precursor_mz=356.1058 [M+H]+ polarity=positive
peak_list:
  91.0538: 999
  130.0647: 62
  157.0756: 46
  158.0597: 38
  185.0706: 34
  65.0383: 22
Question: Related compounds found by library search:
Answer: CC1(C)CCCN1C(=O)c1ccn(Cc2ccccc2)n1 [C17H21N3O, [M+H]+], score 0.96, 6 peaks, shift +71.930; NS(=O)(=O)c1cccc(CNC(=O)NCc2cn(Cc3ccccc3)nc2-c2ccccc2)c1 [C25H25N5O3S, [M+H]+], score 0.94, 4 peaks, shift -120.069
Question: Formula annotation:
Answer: C18H17N3O3S
Question: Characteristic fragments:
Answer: 91.0538 = benzyl/tropylium
Question: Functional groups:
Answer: amide; sulfonamide; benzene ring; pyrazole
Question: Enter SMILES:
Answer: Cc1ccc(S(=O)(=O)NC(=O)c2ccn(Cc3ccccc3)n2)cc1
Question: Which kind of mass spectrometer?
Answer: Orbitrap ID-X
Question: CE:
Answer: NCE 60%
